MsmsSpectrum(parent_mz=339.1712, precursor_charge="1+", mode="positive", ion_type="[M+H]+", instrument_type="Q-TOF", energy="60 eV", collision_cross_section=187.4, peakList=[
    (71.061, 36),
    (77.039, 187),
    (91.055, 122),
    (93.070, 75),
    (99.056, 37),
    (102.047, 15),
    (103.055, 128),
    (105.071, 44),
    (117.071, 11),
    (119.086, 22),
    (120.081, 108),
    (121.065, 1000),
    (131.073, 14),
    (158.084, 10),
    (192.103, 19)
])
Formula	C20H22N2O3
Rdbe	11
Smiles	Cc1cccc(C2C(=O)NCCN2C(=O)Cc2ccc(C)c(O)c2)c1
